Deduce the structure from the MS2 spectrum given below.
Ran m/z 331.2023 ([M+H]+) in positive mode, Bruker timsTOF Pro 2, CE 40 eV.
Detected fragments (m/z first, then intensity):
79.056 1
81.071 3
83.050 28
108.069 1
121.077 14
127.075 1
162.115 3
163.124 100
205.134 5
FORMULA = C19H26N2O3
SMILES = CC(=O)N1CC(C)CN(C(=O)CC2CCOCC2)c2ccccc21
